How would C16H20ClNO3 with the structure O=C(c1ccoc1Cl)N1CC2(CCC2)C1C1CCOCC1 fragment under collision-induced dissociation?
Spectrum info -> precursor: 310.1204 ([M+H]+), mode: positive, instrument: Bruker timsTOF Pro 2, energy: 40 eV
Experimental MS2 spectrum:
67.0543/4 77.0389/10 79.0536/6 81.0709/2 86.9633/3 91.0550/14 93.0706/16 95.0859/3
105.0705/14 107.0861/4 119.0860/13 121.1017/6 128.9739/100 146.0002/7 149.0164/2
Ion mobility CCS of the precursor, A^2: 169.6
